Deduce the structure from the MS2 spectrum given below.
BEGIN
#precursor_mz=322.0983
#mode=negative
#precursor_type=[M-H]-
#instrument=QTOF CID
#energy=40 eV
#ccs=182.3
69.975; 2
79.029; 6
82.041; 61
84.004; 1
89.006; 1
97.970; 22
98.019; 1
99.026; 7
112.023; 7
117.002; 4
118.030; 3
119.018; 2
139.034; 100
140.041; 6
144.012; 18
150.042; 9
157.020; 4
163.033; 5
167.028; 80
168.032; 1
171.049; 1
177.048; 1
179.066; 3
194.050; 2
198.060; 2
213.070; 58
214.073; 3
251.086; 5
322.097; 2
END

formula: C13H17N5O3S
smiles: CCOC(=O)c1sc(NC(=O)c2n[nH]nc2C)nc1C(C)C
